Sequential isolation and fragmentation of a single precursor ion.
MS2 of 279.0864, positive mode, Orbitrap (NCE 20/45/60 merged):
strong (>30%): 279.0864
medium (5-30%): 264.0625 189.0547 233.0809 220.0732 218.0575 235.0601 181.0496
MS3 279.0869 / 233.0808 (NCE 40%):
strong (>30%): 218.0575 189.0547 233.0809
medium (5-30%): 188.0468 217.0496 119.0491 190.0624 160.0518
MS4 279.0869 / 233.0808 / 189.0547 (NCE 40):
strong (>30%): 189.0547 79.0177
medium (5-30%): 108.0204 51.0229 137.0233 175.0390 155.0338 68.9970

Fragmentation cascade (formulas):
C14H15O6+, minus CH2O2 gives C13H13O4+, minus C2H4O gives C11H9O3+
Q: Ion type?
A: [M+H]+
Q: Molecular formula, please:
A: C14H14O6
Q: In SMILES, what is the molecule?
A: COc1cc(OC)c2c(=O)cc(CCC(=O)O)oc2c1
